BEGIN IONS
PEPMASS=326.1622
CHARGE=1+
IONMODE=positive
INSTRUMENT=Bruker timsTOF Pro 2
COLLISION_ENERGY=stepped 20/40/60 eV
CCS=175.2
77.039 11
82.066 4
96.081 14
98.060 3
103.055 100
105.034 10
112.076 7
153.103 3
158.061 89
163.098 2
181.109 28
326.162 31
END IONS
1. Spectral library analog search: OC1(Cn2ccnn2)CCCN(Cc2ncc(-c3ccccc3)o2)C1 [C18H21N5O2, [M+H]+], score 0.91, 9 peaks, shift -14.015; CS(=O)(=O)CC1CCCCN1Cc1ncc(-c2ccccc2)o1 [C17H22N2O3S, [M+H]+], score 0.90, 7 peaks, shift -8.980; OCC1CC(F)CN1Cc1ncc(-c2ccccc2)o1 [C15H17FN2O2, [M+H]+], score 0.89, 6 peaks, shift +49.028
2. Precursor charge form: [M+H]+
3. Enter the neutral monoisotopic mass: 325.1539
4. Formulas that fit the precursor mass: C17H19N5O2 (+3.2 ppm), C9H24ClN9S (-4.5 ppm), C12H19F4N5O (+7.2 ppm), C12H17F2N9 (-7.9 ppm), C10H24FN7S2 (+9.4 ppm); 30 CHNOPSFCl formulas within 10 ppm
5. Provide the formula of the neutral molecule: C17H19N5O2
6. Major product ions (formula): 181.109 C8H13N4O+, 158.061 C10H8NO+, 96.081 C6H10N+
7. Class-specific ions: 77.039 = phenyl
8. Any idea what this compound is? 1-[(5-phenyl-1,3-oxazol-2-yl)methyl]-3-[(1H-1,2,3-triazol-1-yl)methyl]pyrrolidin-3-ol
9. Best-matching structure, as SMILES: OC1(Cn2ccnn2)CCN(Cc2ncc(-c3ccccc3)o2)C1
